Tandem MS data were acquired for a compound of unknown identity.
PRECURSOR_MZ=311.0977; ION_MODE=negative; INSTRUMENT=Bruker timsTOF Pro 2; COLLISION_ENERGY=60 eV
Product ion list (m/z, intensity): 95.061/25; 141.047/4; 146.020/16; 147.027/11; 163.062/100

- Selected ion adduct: [M-H]-
- Determine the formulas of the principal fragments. 95.061 C5H7N2-
- Loss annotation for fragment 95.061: C11H8N2OS
- Molecular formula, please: C16H16N4OS
- Candidate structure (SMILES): c1c(C)nn(C)c1C(=O)Nc1nc(Cc2ccccc2)cs1
